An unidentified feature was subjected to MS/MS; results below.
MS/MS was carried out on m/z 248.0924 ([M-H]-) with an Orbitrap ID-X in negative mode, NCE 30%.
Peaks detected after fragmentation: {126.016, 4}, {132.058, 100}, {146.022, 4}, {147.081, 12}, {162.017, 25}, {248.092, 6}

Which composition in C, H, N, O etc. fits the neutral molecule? C13H15NO4. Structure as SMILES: COc1ccc(C2C(C(=O)O)CC(=O)N2C)cc1.
